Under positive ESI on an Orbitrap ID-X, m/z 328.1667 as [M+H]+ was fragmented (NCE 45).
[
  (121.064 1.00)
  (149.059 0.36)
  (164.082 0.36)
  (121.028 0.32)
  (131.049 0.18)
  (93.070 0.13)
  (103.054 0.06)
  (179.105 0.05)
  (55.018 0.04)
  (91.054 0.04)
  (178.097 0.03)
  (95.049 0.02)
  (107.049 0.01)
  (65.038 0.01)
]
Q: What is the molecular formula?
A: C18H21N3O3
Q: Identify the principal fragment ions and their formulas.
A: 164.082 C8H10N3O+, 149.059 C9H9O2+, 131.049 C9H7O+, 121.064 C8H9O+, 121.028 C7H5O2+
Q: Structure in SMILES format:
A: CCOc1ccccc1C(=O)N1CCN(C)c2nc(OC)ccc21
